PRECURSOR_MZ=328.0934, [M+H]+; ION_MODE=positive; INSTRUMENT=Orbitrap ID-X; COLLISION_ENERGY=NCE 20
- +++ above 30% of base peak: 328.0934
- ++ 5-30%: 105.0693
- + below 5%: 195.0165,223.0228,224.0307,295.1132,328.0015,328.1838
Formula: C17H17N3S2
Smiles: Cc1nc(C)c(-c2ccc(SCc3ccccc3C)nn2)s1
